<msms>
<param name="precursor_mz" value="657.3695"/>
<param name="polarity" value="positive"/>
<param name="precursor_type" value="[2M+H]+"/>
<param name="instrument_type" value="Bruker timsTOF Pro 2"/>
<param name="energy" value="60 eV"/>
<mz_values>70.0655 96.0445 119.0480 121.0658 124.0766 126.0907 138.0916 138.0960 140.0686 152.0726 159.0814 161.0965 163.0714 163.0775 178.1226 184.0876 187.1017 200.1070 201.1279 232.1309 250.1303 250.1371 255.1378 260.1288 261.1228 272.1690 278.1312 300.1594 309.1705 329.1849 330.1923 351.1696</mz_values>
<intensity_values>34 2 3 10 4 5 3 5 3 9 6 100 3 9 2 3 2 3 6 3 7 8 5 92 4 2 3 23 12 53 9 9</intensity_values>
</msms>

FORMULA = C19H24N2O3
FRAGMENTS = 161.0965 C11H13O+; 121.0658 C8H9O+; 70.0655 C4H8N+
RDBE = 9
GROUPS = amide; lactam; methoxy; benzene ring; pyrrolidine
SMILES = COc1cccc(C2CCCN2C(=O)C2CC(=O)N(C3CC3)C2)c1
